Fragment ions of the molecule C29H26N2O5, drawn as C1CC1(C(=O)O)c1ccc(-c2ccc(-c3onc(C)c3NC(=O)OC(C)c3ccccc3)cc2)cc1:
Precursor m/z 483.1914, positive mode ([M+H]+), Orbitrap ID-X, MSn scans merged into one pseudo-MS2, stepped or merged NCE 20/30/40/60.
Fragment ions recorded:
105.070 = 100 <C8H9+>
95.049 = 29
51.023 = 27 <C4H3+>
79.054 = 20 <C6H7+>
77.039 = 14 <C6H5+>
103.054 = 13 <C8H7+>
290.118 = 10 <C19H16NO2+>
265.086 = 5
335.139 = 4 <C20H19N2O3+>
191.086 = 4 <C15H11+>
307.145 = 3 <C19H19N2O2+>
189.070 = 3 <C15H9+>
